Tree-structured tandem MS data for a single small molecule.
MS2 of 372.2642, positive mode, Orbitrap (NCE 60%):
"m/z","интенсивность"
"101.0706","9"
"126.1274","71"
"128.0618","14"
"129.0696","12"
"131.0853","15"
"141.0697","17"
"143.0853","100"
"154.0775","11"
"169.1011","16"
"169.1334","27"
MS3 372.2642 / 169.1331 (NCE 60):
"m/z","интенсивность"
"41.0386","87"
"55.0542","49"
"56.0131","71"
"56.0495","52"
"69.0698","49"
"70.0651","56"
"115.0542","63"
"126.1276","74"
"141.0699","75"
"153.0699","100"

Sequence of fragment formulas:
C22H34N3O2+, minus C13H17NO gives C9H17N2O+
{"adduct": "[M+H]+", "formula": "C22H33N3O2", "name": "3-{1,3-dihydrospiro[indene-2,4'-oxan]-3-yl}-1-[1-(piperidin-1-yl)propan-2-yl]urea", "smiles": "CC(CN1CCCCC1)NC(=O)NC1c2ccccc2CC12CCOCC2"}
